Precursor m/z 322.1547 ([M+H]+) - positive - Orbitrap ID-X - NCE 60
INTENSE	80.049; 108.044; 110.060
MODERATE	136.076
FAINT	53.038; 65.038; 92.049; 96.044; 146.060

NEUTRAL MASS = 321.1477
PRECURSOR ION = C19H20N3O2+
FRAGMENTS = 136.076 C8H10NO+; 110.060 C6H8NO+; 108.044 C6H6NO+; 96.044 C5H6NO+; 80.049 C5H6N+
FORMULA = C19H19N3O2
RDBE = 12
GROUPS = amide, benzene ring, pyridine
SMILES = CCOc1ncccc1CN(C)C(=O)c1ccc2ccccc2n1
NAME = N-[(2-ETHOXYPYRIDIN-3-YL)METHYL]-N-METHYLQUINOLINE-2-CARBOXAMIDE
